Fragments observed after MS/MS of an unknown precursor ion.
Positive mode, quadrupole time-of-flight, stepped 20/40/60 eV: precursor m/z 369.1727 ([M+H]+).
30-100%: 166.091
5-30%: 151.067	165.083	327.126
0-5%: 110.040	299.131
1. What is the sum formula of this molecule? C20H21FN4O2
2. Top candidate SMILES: Cc1cc(C(=O)N2CCN(C)c3cc(F)ccc32)c2c(C(C)C)noc2n1
